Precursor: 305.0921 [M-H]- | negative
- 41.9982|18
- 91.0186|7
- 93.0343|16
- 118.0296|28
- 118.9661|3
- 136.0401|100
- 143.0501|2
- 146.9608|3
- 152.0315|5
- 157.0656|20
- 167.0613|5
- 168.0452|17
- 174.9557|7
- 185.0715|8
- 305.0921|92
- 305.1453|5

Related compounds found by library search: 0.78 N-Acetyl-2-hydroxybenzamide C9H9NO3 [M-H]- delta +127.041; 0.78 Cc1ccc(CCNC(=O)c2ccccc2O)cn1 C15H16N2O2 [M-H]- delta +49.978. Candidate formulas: C9H20ClFN2O6 (-0.1 ppm), C8H20F2N4O2S2 (-0.6 ppm), C18H14N2O3 (-3.5 ppm), C12H19ClN2O5 (+3.7 ppm), C10H16ClFN6O2 (-4.4 ppm); 27 CHNOPSFCl formulas within 5 ppm. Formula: C18H14N2O3. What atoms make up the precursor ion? C18H13N2O3-. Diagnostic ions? 41.9982 = cyanate. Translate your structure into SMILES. O=C(NN=Cc1c(O)ccc2ccccc12)c1ccccc1O. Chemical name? HNASH. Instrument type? Orbitrap ID-X. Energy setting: NCE 20/30/60 merged.
